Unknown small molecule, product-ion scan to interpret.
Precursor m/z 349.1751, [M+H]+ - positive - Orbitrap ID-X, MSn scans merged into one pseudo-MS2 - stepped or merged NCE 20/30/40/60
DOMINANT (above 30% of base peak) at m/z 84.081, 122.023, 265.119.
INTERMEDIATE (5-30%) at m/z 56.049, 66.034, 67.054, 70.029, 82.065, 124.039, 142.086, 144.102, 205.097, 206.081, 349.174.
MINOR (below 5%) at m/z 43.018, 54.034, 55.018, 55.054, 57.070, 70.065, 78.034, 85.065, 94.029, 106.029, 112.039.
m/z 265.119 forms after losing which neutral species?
C5H8O
Provide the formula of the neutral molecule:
C18H24N2O5
Note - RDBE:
8
Substructures:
ester; amide; methoxy; pyridine; piperidine
Structure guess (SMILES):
COC(=O)C1CCCCN1C(=O)c1ccc(OC2CCOCC2)nc1
